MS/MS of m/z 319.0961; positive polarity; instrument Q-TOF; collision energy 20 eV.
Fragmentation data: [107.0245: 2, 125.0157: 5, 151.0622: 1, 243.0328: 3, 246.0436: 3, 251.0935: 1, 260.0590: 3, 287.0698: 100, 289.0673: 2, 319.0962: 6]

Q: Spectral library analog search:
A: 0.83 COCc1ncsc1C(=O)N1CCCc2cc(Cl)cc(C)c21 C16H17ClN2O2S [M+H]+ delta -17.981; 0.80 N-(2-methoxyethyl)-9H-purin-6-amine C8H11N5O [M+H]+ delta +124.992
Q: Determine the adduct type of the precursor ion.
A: [M+H]+
Q: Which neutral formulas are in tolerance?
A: C15H15ClN4O2 (+1.5 ppm), C8H12ClFN10O (+6.3 ppm), C12H21ClF2O3S (+6.4 ppm), C10H21ClFN2O4P (-7.3 ppm), C9H22N2O6S2 (-9.8 ppm); 77 CHNOPSFCl formulas within 10 ppm
Q: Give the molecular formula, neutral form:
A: C15H15ClN4O2
Q: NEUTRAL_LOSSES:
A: CH4O (methanol) to 287.0698
Q: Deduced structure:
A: COC(CNc1ncnc2onc(C)c12)c1ccc(Cl)cc1
